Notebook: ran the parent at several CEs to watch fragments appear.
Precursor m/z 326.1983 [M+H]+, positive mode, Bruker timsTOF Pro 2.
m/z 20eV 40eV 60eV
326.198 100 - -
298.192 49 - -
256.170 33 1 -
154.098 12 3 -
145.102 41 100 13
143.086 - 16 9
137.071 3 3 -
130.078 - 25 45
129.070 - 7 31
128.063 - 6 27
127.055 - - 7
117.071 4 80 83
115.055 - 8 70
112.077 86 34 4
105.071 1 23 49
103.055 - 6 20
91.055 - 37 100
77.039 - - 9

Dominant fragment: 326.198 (C18H24N5O+) at low energy, 91.055 (C7H7+) at high energy.
- Which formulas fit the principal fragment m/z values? 256.170 C17H22NO+; 145.102 C11H13+; 143.086 C11H11+; 130.078 C10H10+; 129.070 C10H9+; 128.063 C10H8+; 117.071 C9H9+; 115.055 C9H7+
- Which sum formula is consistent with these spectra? C18H23N5O
- Common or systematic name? 2-methyl-2-phenyl-1-{5H,6H,7H,8H,9H-[1,2,3,4]tetrazolo[1,5-a]azepine-7-carbonyl}pyrrolidine
- Best-matching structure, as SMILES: C1Cc2nnnn2CCC1C(=O)N1CCCC1(C)c1ccccc1
